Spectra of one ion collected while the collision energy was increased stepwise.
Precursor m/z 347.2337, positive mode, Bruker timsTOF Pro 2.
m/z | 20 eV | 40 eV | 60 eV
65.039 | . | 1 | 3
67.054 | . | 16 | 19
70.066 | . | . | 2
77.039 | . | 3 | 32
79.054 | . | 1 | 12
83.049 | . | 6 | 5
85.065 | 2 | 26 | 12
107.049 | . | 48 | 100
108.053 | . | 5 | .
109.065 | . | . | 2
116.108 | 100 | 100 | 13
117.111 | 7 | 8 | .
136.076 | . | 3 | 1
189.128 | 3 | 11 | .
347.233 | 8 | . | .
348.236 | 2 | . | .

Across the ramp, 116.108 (C6H14NO+) is the base peak at the low end and 107.049 (C7H7O+) at the high end.
Adduct: [M+H]+
Fragments: 189.128 C13H17O+, 116.108 C6H14NO+, 107.049 C7H7O+, 85.065 C5H9O+, 79.054 C6H7+, 77.039 C6H5+, 67.054 C5H7+
Formula: C20H30N2O3
Smiles: C1COCCC1N(C)C(=O)NCc1cccc(OC2CCCCC2)c1
